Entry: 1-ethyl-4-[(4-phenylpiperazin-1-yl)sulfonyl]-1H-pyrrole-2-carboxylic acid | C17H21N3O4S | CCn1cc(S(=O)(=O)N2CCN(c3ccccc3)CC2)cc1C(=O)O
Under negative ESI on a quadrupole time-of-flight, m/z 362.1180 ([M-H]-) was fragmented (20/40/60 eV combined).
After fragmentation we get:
- 30-100%: 290.0968
- 5-30%: 128.9888 / 81.0210 / 318.1272
- 0-5%: 362.1172
